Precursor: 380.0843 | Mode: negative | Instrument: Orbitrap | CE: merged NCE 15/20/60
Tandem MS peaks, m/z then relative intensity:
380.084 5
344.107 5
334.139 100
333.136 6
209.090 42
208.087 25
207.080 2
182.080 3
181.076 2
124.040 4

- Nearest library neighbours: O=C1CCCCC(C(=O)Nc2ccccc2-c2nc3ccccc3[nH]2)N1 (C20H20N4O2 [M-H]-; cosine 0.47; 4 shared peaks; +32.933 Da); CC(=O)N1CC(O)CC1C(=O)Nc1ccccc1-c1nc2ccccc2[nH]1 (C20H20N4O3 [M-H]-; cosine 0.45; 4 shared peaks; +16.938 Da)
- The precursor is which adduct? [M+Cl]-
- Formula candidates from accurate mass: C17H19N3O3S (+0.5 ppm), C17H16F5NO (-0.9 ppm), C12H20ClN7OS (+3.0 ppm), C10H22ClFN5O3P (+4.7 ppm); 37 CHNOPSFCl formulas within 5 ppm
- Which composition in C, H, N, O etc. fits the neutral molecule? C17H19N3O3S
- Assign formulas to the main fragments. 344.107 C17H18N3O3S-
- Structure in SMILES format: Cc1ccc(CC(=O)Nc2cccc(N3CCCS3(=O)=O)c2)cn1
